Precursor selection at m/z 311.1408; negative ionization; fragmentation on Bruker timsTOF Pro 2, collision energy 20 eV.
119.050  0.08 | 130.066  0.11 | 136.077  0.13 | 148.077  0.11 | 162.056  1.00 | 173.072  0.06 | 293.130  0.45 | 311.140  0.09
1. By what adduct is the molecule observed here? [M-H]-
2. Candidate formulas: C11H20N8OS (0.0 ppm), C18H20N2O3 (+2.2 ppm), C15H27ClF2S (-3.0 ppm), C13H21ClN6O (+4.9 ppm); 36 CHNOPSFCl formulas within 10 ppm
3. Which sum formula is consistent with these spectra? C18H20N2O3
4. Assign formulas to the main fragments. 293.130 C18H17N2O2-, 162.056 C9H8NO2-, 136.077 C8H10NO-
5. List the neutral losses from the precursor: H2O (water) to 293.130
6. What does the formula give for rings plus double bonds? 10
7. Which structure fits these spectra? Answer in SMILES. O=C(NCCc1cccc(O)c1)NC1c2ccccc2CC1O
